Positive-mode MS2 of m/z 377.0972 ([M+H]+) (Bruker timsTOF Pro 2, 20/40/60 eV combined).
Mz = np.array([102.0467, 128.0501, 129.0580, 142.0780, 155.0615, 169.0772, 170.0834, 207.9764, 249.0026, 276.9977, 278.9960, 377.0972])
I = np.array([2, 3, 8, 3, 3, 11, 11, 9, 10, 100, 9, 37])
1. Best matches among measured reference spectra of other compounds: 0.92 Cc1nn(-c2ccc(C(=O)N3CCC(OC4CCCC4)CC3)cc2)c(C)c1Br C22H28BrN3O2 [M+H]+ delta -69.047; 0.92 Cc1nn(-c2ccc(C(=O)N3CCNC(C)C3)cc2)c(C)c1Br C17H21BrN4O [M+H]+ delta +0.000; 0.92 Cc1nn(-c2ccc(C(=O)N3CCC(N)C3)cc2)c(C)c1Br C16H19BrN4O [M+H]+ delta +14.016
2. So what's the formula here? C17H21BrN4O
3. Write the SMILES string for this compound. Cc1nn(-c2ccc(C(=O)N3CCC(CN)C3)cc2)c(C)c1Br
